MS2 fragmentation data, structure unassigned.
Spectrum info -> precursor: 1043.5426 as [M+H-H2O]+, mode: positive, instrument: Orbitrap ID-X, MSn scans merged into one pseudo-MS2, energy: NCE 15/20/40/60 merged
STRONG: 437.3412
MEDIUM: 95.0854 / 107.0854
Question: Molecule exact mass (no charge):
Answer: 1060.5454
Question: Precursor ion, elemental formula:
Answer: C52H83O21+
Question: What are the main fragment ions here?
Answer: 437.3412 C30H45O2+
Question: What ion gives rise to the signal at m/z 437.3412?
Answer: C30H45O2+
Question: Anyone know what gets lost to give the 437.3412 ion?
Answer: C22H38O19
Question: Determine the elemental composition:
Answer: C52H84O22
Question: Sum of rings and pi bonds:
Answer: 11
Question: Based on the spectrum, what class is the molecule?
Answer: Lipids and lipid-like molecules / Prenol lipids
Question: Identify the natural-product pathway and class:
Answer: Terpenoids / Triterpenoids
Question: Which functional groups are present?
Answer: aldehyde, alcohol, glycoside
Question: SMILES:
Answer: CC1(C=O)CCC23COC4(CCC5C6(C)CCC(OC7OCC(OC8OC(CO)C(O)C(O)C8OC8OCC(O)C(O)C8O)C(O)C7OC7OC(CO)C(O)C(O)C7O)C(C)(C)C6CCC5(C)C4(C)CC2O)C3C1
Question: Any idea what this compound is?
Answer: Ardisiacrispin A
